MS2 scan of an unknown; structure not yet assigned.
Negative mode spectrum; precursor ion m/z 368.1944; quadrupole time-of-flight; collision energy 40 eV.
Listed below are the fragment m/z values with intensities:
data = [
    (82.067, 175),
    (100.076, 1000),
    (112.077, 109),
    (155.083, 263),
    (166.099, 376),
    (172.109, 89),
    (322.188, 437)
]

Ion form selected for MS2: [M+HCOO]-. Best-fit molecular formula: C15H25N5O3. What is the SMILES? Cc1noc(C2CCN(C(=O)NCCC(=O)NC(C)C)CC2)n1.
